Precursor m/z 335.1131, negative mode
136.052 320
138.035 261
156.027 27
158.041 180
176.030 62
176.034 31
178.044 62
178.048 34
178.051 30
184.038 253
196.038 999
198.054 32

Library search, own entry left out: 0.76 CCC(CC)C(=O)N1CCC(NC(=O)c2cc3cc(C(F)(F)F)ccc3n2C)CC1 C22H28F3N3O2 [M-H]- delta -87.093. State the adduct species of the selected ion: [M-H]-. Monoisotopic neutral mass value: 336.1198. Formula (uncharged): C16H15F3N4O. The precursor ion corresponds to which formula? C16H14F3N4O-. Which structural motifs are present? amide, benzene ring, indole, pyrazole, trifluoromethyl. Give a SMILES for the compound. Cc1n[nH]c(C)c1NC(=O)c1cc2cc(C(F)(F)F)ccc2n1C. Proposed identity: N-(3,5-dimethyl-1H-pyrazol-4-yl)-1-methyl-5-(trifluoromethyl)-1H-indole-2-carboxamide. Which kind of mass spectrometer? Bruker timsTOF Pro 2. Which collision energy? 60 eV. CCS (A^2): 178.9.
